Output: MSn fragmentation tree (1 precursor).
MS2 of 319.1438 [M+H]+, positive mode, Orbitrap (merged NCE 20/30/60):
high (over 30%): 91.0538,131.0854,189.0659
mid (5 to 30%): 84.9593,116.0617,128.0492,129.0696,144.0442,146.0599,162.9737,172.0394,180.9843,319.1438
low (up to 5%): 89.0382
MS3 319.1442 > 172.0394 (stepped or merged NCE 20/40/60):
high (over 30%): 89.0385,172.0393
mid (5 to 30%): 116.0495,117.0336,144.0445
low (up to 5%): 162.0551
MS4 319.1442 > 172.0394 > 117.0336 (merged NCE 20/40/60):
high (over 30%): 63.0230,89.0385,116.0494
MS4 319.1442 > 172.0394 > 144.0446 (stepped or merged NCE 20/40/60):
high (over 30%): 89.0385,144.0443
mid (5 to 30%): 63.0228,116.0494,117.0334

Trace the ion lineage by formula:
C20H19N2O2+ -(C10H13N)-> C10H6NO2+ -(C2HNO)-> C8H5O+
C20H19N2O2+ -(C10H13N)-> C10H6NO2+ -(CO)-> C9H6NO+
Formula: C20H18N2O2
Smiles: CC1Cc2ccccc2C1NC(=O)c1c[nH]c(=O)c2ccccc12
